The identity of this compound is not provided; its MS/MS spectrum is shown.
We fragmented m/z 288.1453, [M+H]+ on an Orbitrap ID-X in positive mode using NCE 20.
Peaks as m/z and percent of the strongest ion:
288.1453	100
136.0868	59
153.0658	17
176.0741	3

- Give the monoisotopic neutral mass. 287.1382
- What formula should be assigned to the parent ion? C14H18N5O2+
- Assign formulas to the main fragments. 153.0658 C7H9N2O2+; 136.0868 C7H10N3+
- Any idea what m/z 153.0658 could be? C7H9N2O2+
- Neutral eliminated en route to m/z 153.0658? C7H9N3
- Formula: C14H17N5O2
- rdbe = 9
- Which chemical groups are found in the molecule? pyrimidine
- Deduced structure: CCn1cc(CNc2ncnc3c2CCC3)c(=O)[nH]c1=O
